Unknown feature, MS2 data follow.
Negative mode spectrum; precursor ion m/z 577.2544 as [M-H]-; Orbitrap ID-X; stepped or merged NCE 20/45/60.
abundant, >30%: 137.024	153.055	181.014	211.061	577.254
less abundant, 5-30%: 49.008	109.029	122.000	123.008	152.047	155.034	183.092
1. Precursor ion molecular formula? C32H37N2O8-
2. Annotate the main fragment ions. 211.061 C10H11O5-; 183.092 C12H11N2-; 155.034 C7H7O4-; 153.055 C8H9O3-; 152.047 C8H8O3-; 109.029 C6H5O2-; 49.008 C4H-
3. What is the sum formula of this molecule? C32H38N2O8
4. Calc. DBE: 15
5. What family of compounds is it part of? Alkaloids and derivatives / Yohimbine alkaloids
6. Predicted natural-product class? Alkaloids / Tryptophan alkaloids
7. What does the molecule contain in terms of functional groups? ester, methoxy, tertiary amine, benzene ring, indole, piperidine
8. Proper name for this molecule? Deserpidine
9. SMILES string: COC(=O)C1C2CC3c4[nH]c5ccccc5c4CCN3CC2CC(OC(=O)c2cc(OC)c(OC)c(OC)c2)C1OC
10. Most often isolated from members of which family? Apocynaceae
